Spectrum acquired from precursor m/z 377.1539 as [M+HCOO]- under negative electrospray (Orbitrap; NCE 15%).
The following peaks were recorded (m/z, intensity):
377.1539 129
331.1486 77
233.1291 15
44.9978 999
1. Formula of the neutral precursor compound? C18H24N2O2S
2. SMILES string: CC(O)(CNC(=O)NCCCc1ccccc1)Cc1ccsc1
